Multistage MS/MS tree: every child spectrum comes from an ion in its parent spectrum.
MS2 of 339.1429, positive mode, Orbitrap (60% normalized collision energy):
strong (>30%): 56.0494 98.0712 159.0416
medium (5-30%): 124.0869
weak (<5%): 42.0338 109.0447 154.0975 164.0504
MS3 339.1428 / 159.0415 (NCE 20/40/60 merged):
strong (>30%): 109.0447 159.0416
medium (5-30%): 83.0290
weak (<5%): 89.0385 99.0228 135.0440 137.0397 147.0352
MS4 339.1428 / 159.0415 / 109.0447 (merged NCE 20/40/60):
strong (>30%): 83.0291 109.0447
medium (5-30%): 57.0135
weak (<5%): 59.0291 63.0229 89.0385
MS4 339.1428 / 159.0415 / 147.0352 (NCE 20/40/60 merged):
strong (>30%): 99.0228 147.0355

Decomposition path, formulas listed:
C16H18F3N4O+, minus C8H12N4O gives C8H6F3+, minus CF2 gives C7H6F+
Adduct	[M+H]+
Formula	C16H17F3N4O
Smiles	Cc1nc(C)n(C2CN(C(=O)Cc3ccccc3C(F)(F)F)C2)n1
